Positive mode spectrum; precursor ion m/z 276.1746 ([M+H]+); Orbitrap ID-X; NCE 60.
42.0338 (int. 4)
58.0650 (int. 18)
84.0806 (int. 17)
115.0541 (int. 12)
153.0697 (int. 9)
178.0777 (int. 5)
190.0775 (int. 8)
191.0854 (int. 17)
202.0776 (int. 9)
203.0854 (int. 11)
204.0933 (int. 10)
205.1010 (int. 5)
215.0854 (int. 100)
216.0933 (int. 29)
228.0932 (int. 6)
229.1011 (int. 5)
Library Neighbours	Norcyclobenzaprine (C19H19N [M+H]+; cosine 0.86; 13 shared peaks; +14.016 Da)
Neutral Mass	275.1674
Candidate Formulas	C20H21N (-0.3 ppm), C7H20F3N7O (-3.0 ppm), C17H22FNO (-4.4 ppm); 6 CHNOPSFCl formulas within 5 ppm
Formula	C20H21N
Smiles	CN(C)CCC=C1c2ccccc2C=Cc2ccccc21
Name	cyclobenzaprine
